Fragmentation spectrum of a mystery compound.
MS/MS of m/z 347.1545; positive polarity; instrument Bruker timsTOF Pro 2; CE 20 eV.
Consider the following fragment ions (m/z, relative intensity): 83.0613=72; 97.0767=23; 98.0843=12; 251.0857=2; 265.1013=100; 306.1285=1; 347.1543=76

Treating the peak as [M+H]+ leaves a neutral of 347.1545 - 1.0073 = 346.1472 Da.
Accurate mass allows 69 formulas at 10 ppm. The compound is C17H22N4O2S (+2.5 ppm, 9 rings plus double bonds).
Fragment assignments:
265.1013 C13H17N2O2S+, loss of C4H6N2
98.0843 C5H10N2+, loss of C12H13N2O2S
97.0767 C5H9N2+, loss of C12H14N2O2S
83.0613 C4H7N2+, loss of C13H16N2O2S
Substructure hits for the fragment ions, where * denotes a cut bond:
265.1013 *C1CN(S(=O)(=O)c2ccc(C=C)cc2)CCN1C
98.0843 *C1CN(*)CCN1C
97.0767 *C1CN(*)CCN1C
83.0613 *c1nccn1C
In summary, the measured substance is C=Cc1ccc(S(=O)(=O)N2CCN(C)C(c3nccn3C)C2)cc1, of composition C17H22N4O2S.
